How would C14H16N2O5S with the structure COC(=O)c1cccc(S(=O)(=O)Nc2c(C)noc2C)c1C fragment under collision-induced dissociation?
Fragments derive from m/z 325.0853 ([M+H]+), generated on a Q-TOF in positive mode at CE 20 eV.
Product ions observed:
Tall: 112.0640 [C5H8N2O+] 149.0606 [C9H9O2+] | Medium: 165.0012 [C8H5O2S+] 180.9961 [C8H5O3S+] 197.0276 [C9H9O3S+] 213.0214 [C9H9O4S+] 293.0593 [C13H13N2O4S+] 325.0855 [C14H17N2O5S+]
Collision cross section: 171.7
